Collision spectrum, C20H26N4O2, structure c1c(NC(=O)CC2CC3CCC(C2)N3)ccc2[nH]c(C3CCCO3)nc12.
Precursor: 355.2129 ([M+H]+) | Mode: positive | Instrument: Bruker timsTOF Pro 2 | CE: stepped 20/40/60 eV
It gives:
+++ (30-100%): 152.107 [C9H14NO+], 204.114 [C11H14N3O+], 355.213 [C20H27N4O2+]
++ (5-30%): 81.071 [C6H9+], 93.070 [C7H9+], 109.065 [C7H9O+], 109.102 [C8H13+], 124.113 [C8H14N+], 186.103 [C11H12N3+], 202.098 [C11H12N3O+], 338.189 [C20H24N3O2+]
+ (0-5%): 77.039 [C6H5+], 79.056 [C6H7+], 107.086 [C8H11+], 110.097 [C7H12N+], 135.080 [C9H11O+], 147.079, 173.096, 174.104 [C10H12N3+], 230.093 [C12H12N3O2+]
Collision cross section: 200.0
